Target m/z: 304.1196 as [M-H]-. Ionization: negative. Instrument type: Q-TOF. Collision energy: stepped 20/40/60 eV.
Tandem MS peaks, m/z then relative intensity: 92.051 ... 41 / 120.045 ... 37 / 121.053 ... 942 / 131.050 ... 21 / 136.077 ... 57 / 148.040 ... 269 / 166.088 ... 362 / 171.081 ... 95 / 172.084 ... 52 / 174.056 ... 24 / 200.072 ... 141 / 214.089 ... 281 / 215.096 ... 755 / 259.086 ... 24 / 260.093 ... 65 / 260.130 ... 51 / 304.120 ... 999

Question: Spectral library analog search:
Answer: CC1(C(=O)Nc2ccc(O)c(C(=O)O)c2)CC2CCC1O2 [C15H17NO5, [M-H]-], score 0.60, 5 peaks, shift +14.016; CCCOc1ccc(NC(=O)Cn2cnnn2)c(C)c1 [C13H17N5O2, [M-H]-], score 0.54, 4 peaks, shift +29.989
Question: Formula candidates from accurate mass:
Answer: C16H19NO5 (+1.8 ppm), C9H22ClF2N5S (+5.3 ppm), C13H23NO5S (-9.2 ppm), C14H18F3NO3 (+9.8 ppm); 29 CHNOPSFCl formulas within 10 ppm
Question: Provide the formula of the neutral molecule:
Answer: C16H19NO5
Question: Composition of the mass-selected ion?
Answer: C16H18NO5-
Question: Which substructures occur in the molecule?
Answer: carboxylic acid, amide, alcohol, benzene ring
Question: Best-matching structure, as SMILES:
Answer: C1C2(C(=O)O)CC1(C(=O)Nc1ccc(OCCO)c(C)c1)C2
